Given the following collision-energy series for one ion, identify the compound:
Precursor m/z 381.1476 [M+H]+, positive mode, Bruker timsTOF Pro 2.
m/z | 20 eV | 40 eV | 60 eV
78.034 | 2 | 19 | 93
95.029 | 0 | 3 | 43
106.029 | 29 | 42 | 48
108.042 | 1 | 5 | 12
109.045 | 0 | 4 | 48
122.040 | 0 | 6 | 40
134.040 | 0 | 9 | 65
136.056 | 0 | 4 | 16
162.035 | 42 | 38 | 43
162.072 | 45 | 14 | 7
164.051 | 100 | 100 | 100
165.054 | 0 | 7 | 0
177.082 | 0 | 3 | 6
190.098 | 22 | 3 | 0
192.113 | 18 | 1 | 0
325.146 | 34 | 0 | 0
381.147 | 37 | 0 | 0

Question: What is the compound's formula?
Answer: C19H17FN6O2
Question: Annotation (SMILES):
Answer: O=C(c1cccnc1)N1CCN(C(=O)c2cn(-c3ccc(F)cc3)nn2)CC1
